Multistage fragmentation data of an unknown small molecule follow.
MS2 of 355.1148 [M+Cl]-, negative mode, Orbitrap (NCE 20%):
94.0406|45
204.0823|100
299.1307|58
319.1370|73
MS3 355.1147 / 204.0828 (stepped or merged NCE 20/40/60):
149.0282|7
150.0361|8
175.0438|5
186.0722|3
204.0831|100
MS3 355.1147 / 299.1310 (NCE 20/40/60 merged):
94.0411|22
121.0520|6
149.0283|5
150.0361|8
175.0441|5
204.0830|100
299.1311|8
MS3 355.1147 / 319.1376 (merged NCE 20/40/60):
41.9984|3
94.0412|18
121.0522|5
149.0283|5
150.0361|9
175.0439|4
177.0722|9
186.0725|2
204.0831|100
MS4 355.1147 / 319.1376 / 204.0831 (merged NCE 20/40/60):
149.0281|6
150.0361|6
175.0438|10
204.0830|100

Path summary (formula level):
C16H18ClF2N4O-, minus C4H7ClFN3 gives C12H11FNO-
C16H18ClF2N4O-, minus ClFH2 gives C16H16FN4O-
C16H18ClF2N4O-, minus ClH gives C16H17F2N4O-, minus C4H6FN3 gives C12H11FNO-
MolecularFormula: C16H18F2N4O. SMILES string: CC(NC(=O)C1(c2ccc(F)cc2F)CCCC1)c1ncn[nH]1.
